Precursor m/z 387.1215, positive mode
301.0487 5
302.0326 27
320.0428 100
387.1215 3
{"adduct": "[M+H]+", "formula": "C19H19ClN4O3", "fragments": "302.0326 C14H9ClN3O3+, 301.0487 C14H10ClN4O2+", "rdbe": "12", "smiles": "c1c(C(=O)NC2CCCC2)c2[nH]c(=O)n(-c3ccc(Cl)cc3)c(=O)c2n1C", "instrument": "Orbitrap ID-X", "collision_energy": "NCE 30"}
